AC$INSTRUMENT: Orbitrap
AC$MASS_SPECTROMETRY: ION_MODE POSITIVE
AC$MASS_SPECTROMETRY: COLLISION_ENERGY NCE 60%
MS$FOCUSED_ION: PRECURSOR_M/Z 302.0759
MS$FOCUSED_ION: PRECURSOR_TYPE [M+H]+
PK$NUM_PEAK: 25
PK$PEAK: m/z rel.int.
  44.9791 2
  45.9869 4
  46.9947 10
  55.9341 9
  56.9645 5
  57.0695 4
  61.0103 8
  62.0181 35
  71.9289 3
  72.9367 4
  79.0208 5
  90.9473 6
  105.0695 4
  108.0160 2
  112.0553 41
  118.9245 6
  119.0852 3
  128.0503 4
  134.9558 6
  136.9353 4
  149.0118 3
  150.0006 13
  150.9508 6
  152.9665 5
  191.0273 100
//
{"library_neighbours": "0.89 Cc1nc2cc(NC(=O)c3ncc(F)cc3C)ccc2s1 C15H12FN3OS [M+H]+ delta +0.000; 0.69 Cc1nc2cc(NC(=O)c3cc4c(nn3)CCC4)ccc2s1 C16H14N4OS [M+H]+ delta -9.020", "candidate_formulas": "C15H12FN3OS (+0.4 ppm), C14H14ClF2NO2 (+1.7 ppm), C9H15Cl2F2N5 (+4.5 ppm); 21 CHNOPSFCl formulas within 5 ppm", "formula": "C15H12FN3OS", "precursor_ion": "C15H13FN3OS+", "fragments": "191.0273 C9H7N2OS+; 112.0553 C6H7FN+"}
